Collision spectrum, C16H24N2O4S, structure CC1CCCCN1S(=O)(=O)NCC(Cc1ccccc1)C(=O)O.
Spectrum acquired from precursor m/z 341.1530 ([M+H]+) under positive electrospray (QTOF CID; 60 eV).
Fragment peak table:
+++ [30-100%]:
98.097 [C6H12N+]
++ [5-30%]:
70.066 [C4H8N+],79.054 [C6H7+],81.070 [C6H9+],84.081 [C5H10N+],91.055 [C7H7+],93.996 [CH4NO2S+],96.081 [C6H10N+],105.070 [C8H9+],115.055 [C9H7+],117.070 [C9H9+],133.065 [C9H9O+]
+ [0-5%]:
82.065 [C5H8N+],100.113 [C6H14N+],103.055 [C8H7+],145.067
